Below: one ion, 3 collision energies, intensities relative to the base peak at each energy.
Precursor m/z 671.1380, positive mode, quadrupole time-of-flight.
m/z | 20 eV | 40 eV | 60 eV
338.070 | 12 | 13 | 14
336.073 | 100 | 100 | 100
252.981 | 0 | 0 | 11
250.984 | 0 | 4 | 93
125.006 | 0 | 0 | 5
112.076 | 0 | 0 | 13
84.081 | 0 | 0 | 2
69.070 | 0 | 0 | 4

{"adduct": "[2M+H]+", "formula": "C16H17NO3S2", "smiles": "O=C(c1ccc(S(=O)(=O)c2ccccc2)s1)N1CCCCC1"}
